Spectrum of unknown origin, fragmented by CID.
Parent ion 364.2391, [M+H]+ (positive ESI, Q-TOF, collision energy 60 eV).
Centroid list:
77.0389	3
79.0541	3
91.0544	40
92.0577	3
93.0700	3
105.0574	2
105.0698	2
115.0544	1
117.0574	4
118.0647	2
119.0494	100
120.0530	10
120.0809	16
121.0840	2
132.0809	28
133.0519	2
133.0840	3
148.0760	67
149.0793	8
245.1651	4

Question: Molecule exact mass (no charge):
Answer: 363.2311
Question: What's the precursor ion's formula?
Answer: C23H30N3O+
Question: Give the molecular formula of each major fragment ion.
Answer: 148.0760 C9H10NO+; 132.0809 C9H10N+; 120.0809 C8H10N+; 119.0494 C8H7O+; 91.0544 C7H7+
Question: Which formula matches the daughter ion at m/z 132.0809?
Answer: C9H10N+
Question: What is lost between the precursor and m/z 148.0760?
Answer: C14H20N2
Question: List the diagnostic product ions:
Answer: 91.0544 = benzyl/tropylium; 77.0389 = phenyl
Question: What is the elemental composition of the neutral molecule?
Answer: C23H29N3O
Question: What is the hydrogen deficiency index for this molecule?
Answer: 11
Question: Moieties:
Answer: amide; tertiary amine; aniline nitrogen; benzene ring; piperidine
Question: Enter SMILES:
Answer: CNC(=O)c1cccc(CN2CCC(CN3CCc4ccccc43)CC2)c1
